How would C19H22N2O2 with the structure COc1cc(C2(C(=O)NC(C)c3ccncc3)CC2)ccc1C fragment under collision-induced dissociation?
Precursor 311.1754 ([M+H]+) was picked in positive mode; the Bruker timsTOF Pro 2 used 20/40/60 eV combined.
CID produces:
mass = [80.050,91.055,103.055,105.070,106.067,107.061,129.070,131.050,131.086,146.073,161.097,311.176];
h = [60,82,54,180,100,85,55,96,55,189,307,999];
CCS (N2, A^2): 184.7
